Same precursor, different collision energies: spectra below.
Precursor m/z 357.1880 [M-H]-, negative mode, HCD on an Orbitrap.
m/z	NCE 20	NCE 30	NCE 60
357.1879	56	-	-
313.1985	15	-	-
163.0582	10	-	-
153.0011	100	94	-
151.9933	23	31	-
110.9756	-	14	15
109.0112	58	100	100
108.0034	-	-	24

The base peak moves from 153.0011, C7H5O2S-, at the lowest energy to 109.0112, C6H5S-, at the highest.
Question: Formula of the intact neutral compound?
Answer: C22H30O2S
Question: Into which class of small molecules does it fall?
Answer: Prenol lipids / Sesquiterpenoids
Question: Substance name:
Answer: Salirasib
Question: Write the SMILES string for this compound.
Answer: CC(C)=CCCC(C)=CCCC(C)=CCSc1ccccc1C(=O)O
